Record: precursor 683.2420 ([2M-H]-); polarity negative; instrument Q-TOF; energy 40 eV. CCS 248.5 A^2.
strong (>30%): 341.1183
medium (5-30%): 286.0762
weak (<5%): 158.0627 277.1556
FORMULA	C15H22N2O5S
PRECURSOR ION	C30H43N4O10S2-
FRAGMENTS	286.0762 C12H16NO5S-
GROUPS	amide; alcohol; sulfonamide; benzene ring
SMILES	C=CCNS(=O)(=O)c1cccc(C(=O)NCC(C)(CO)CO)c1
